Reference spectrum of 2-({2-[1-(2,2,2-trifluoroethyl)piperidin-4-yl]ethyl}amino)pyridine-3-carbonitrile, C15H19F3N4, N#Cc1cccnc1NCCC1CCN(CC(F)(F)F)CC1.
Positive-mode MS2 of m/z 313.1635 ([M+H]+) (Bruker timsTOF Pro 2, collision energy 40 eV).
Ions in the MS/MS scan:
above 30% of base peak: [194.116 / 132.056 / 112.038 / 138.053]
5-30%: [126.053 / 166.085 / 110.022 / 92.032 / 120.056 / 105.046]
below 5%: [146.072 / 164.069 / 103.030 / 111.105 / 214.134]
